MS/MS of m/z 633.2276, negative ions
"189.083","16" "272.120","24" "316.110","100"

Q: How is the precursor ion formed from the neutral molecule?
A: [2M-H]-
Q: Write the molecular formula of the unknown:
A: C16H16FN3O3
Q: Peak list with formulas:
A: 316.110 C16H15FN3O3-; 189.083 C11H10FN2-
Q: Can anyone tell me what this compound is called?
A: 1-[4-(3,5-dimethyl-1H-pyrazol-1-yl)-3-fluorobenzamido]cyclopropane-1-carboxylic acid
Q: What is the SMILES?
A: C1CC1(NC(=O)c1ccc(-n2nc(C)cc2C)c(F)c1)C(=O)O
Q: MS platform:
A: Bruker timsTOF Pro 2
Q: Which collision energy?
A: 40 eV
Q: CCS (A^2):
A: 255.5
